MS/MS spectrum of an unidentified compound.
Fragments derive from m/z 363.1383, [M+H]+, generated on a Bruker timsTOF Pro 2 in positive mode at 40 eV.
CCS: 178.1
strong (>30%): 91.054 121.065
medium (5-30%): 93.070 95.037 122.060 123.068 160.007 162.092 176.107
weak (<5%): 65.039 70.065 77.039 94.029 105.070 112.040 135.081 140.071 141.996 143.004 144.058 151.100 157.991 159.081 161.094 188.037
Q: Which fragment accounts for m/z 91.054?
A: C7H7+
Q: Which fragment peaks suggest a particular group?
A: 91.054 = benzyl/tropylium
Q: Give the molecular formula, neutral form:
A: C18H22N2O4S
Q: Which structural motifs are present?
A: methoxy; sulfonamide; benzene ring; pyridine
Q: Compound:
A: N-cyclopropyl-6-ethoxy-N-[(2-methoxyphenyl)methyl]pyridine-3-sulfonamide
Q: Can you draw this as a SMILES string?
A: CCOc1ccc(S(=O)(=O)N(Cc2ccccc2OC)C2CC2)cn1
